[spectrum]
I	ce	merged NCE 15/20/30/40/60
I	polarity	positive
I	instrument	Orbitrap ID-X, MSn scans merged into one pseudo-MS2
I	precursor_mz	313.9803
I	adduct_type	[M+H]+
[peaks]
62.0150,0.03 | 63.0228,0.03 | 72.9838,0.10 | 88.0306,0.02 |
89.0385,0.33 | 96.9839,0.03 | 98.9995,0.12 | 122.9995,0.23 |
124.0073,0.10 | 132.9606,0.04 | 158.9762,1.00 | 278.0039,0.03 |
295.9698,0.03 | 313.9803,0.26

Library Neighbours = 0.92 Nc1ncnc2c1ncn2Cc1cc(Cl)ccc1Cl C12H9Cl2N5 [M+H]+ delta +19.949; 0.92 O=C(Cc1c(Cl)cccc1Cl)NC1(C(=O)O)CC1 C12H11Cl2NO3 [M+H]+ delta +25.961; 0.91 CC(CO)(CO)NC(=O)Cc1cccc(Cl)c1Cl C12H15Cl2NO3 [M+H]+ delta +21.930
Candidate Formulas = C13H9Cl2NO2S (-0.3 ppm), C12H9ClNO3PS (+0.3 ppm), C10H2F6NO2P (+0.9 ppm), C9HF2N5O4S (+4.1 ppm), C8H4Cl2F3N5O (-4.7 ppm); 34 CHNOPSFCl formulas within 5 ppm
Formula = C13H9Cl2NO2S
Fragments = 295.9698 C13H8Cl2NOS+; 158.9762 C7H5Cl2+; 124.0073 C7H5Cl+; 122.9995 C7H4Cl+; 89.0385 C7H5+; 63.0228 C5H3+
Smiles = O=C(O)c1cccnc1SCc1ccc(Cl)cc1Cl
Name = 2-[(2,4-dichlorobenzyl)sulfanyl]nicotinic acid
